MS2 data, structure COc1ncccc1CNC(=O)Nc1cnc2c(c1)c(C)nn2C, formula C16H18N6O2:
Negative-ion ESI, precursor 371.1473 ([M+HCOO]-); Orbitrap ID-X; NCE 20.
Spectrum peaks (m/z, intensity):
High, 30-100% at m/z 161.0835, 325.1420.
Mid, 5-30% at m/z 44.9981, 163.0515.
Low, 0-5% at m/z 41.9985, 293.1160.
